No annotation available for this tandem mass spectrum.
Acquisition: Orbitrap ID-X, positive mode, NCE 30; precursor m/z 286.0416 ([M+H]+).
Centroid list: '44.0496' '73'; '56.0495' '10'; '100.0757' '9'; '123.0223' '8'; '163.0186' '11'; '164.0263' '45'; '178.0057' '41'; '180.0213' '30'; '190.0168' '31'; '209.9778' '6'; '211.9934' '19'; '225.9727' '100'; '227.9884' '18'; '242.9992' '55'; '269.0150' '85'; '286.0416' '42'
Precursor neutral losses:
H3N (ammonia) to 269.0150
Give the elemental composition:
C11H12ClN3O2S
What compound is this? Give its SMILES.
c12ccncc1c(S(=O)(=O)NCCN)ccc2Cl
